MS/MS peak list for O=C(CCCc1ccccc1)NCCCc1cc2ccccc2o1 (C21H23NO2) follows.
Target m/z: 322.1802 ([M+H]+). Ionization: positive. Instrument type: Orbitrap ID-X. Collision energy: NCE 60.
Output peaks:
{"peaks": [[91.0538,999],[131.0851,500],[129.0694,358],[159.0800,349],[176.1066,282],[131.0488,249],[117.0695,145],[147.0800,75],[82.0647,52],[128.0616,48],[105.0695,47],[107.0487,46],[83.0726,37],[130.0647,30],[119.0851,24],[133.0643,23],[144.0565,22]]}
